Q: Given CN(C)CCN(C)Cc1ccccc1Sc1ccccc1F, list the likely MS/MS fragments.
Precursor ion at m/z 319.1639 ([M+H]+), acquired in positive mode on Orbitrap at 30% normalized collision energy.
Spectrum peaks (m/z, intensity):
high: 72.0806 [C4H10N+] 217.0483 [C13H10FS+]
mid: 180.9842 215.0326 [C13H8FS+] 274.1062 [C16H17FNS+]
low: 319.1635 [C18H24FN2S+]
